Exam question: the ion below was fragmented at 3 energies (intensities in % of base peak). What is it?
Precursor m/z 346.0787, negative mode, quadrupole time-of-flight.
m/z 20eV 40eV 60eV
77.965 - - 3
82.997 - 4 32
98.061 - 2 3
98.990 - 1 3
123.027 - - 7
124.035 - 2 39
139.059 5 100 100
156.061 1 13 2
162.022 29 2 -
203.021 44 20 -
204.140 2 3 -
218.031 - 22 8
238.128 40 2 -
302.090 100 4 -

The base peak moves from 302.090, C13H20NO3S2-, at the lowest energy to 139.059, C8H11S-, at the highest.
Q: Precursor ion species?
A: [M-H]-
Q: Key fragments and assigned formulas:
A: 302.090 C13H20NO3S2-; 218.031 C8H12NO2S2-; 203.021 C8H11O2S2-; 162.022 C5H8NO3S-; 156.061 C8H12OS-; 139.059 C8H11S-; 124.035 C7H8S-; 82.997 C4H3S-
Q: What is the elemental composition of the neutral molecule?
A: C14H21NO5S2
Q: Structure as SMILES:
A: CC(C)(C)c1sc(C(=O)O)cc1S(=O)(=O)N1CCCC1CO
